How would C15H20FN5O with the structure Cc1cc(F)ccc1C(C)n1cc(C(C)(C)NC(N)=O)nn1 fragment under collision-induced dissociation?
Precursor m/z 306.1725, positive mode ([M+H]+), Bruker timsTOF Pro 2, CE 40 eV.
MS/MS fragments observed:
m/z | Int. | Ion
82.0662 | 6 | 
91.0550 | 7 | 
109.0456 | 7 | C7H6F+
110.0721 | 19 | 
115.0550 | 18 | 
117.0707 | 21 | 
135.0614 | 5 | C9H8F+
136.0570 | 11 | 
137.0769 | 100 | C9H10F+
188.0880 | 3 | 
202.1036 | 2 | 
CCS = 173.6
